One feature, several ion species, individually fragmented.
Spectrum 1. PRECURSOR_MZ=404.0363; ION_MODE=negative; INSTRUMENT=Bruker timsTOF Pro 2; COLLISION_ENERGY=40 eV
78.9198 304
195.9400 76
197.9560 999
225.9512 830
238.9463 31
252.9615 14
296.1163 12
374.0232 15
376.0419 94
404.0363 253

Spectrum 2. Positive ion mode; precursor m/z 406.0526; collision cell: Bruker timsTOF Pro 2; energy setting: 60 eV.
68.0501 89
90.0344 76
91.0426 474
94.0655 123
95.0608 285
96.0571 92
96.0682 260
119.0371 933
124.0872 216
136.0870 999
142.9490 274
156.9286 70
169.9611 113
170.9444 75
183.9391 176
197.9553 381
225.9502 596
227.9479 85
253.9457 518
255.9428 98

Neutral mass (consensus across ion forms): 405.0436 from 404.0363 as [M-H]-, 405.0453 from 406.0526 as [M+H]+
Based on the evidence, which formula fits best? C16H16BrN5O3. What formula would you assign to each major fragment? from the [M+H]+ precursor, 253.9457 C9H5BrNO3+, 225.9502 C8H5BrNO2+, 197.9553 C7H5BrNO+, 136.0870 C7H10N3+, 119.0371 C5H3N4+. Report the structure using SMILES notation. Cn1nc(C2CC2)nc1CNC(=O)c1cc(Br)cc2c1NC(=O)CO2.
